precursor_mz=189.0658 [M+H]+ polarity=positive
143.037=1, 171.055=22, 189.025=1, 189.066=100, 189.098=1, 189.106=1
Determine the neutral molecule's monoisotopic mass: 188.0586. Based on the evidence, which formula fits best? C10H8N2O2. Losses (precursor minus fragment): H2O (water) to 171.055. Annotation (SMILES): c1cccc(-n2ccc(C(=O)O)n2)c1. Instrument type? Orbitrap ID-X. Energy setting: NCE 20.
